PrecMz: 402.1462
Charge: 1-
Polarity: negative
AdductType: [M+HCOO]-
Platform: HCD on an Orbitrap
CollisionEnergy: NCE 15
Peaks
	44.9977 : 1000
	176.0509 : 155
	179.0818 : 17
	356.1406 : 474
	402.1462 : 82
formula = C19H20FN3O3
rdbe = 11
smiles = COc1ccccc1CNC(=O)NC1CC(=O)N(c2cccc(F)c2)C1
